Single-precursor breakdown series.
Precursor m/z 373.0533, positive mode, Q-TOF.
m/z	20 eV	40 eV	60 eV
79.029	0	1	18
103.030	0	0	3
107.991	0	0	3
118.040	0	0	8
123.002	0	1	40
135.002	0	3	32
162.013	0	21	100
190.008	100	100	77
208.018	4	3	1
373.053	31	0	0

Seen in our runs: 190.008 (C8H4N3OS+) tops the low-energy scan, 162.013 (C7H4N3S+) tops the high-energy scan.
- Which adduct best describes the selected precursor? [M+H]+
- Peak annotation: 190.008 C8H4N3OS+, 162.013 C7H4N3S+, 135.002 C6H3N2S+, 123.002 C5H3N2S+, 79.029 C4H3N2+
- What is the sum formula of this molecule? C17H13ClN4O2S
- Connectivity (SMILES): CC1CN(C(=O)c2csc(-c3cnccn3)n2)c2cccc(Cl)c2O1
